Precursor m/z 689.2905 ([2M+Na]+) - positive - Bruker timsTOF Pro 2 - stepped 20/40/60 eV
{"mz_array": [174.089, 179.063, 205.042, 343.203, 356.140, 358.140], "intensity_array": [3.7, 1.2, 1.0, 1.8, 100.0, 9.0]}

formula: C17H23N3O2S
groups: methoxy; urea; benzene ring; thiazole
smiles: CCC(NC(=O)NCCc1ccccc1OC)c1nc(C)cs1
